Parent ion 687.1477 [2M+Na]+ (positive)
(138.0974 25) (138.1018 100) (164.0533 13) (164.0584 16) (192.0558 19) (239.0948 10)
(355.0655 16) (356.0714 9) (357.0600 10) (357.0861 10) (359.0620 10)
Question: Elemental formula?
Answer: C14H13ClN6O2
Question: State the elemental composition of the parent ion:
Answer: C28H26Cl2N12NaO4+
Question: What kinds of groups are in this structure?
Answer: amide; benzene ring; pyrazole; aryl chloride
Question: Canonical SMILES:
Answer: Cc1cccc(Cl)c1NC(=O)Cn1nnc2c(cnn2C)c1=O
Question: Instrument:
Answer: Bruker timsTOF Pro 2
Question: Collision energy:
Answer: 60 eV
Question: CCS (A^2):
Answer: 245.2
